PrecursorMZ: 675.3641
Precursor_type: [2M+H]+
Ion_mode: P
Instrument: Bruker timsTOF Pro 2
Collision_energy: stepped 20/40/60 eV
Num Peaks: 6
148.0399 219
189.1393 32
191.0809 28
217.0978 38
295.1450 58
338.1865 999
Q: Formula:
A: C20H23N3O2
Q: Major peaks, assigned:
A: 338.1865 C20H24N3O2+, 295.1450 C18H19N2O2+, 217.0978 C12H13N2O2+, 189.1393 C12H17N2+, 148.0399 C8H6NO2+
Q: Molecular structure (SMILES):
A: Cc1cccc(N2CCN(C(=O)c3ccc(C(N)=O)cc3)CC2)c1C
